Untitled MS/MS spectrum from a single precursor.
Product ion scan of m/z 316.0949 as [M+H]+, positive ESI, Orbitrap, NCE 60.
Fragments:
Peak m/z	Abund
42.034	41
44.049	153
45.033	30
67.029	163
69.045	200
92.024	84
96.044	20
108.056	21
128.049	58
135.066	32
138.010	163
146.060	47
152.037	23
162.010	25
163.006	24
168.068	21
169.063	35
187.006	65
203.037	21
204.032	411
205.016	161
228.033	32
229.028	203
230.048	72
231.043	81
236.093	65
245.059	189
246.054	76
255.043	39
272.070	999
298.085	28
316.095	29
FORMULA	C15H14ClN5O
RDBE	11
GROUPS	aniline nitrogen, nitrile, benzene ring, morpholine, pyrimidine, aryl chloride
SMILES	N#Cc1c(N)nc(N2CCOCC2)nc1-c1ccc(Cl)cc1
